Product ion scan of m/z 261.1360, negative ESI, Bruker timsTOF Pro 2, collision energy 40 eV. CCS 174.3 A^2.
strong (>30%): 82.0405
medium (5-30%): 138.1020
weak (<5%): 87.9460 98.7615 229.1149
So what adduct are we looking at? [M-H]-. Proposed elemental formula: C13H18N4O2. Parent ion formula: C13H17N4O2-. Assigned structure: CCC(C)n1nccc1NC(=O)NCc1ccoc1.
